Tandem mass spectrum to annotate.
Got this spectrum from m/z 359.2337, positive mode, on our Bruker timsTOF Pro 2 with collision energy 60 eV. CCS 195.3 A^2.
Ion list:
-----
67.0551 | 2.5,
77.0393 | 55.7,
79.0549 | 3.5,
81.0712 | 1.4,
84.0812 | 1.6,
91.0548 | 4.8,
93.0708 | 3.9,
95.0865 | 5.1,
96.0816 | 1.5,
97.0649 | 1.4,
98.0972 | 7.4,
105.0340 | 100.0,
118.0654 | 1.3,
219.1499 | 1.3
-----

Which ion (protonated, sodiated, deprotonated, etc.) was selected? [M+H]+. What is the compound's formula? C21H30N2O3. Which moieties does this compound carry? amide; benzene ring; piperidine. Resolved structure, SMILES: C1CCN(C(=O)CCC2CCOCC2)CC1CNC(=O)c1ccccc1.
